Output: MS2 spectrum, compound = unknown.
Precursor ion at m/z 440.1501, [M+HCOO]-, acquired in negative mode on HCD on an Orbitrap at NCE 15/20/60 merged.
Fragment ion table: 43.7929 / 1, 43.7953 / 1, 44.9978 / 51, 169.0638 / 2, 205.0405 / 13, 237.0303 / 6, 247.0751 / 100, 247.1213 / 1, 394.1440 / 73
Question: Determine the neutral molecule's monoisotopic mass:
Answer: 395.1513
Question: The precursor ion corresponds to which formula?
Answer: C22H23ClN5O3-
Question: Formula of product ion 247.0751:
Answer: C12H12ClN4-
Question: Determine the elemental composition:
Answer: C21H22ClN5O
Question: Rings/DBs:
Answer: 13
Question: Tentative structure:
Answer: CC(NC(=O)N1CCn2c(Cc3ccccc3Cl)nnc2C1)c1ccccc1
